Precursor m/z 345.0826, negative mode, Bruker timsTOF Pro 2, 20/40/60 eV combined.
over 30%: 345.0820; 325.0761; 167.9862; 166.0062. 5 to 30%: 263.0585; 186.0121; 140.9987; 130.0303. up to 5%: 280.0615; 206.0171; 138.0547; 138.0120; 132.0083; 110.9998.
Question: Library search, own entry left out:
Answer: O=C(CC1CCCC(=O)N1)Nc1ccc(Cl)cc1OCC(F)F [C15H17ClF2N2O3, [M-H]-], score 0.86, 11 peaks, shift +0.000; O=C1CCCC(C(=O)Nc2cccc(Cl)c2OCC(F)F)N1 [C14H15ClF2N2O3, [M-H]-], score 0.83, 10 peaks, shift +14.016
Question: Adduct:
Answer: [M-H]-
Question: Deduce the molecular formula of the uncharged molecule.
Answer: C15H17ClF2N2O3
Question: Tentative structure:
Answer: O=C(CC1CCCC(=O)N1)Nc1cccc(Cl)c1OCC(F)F
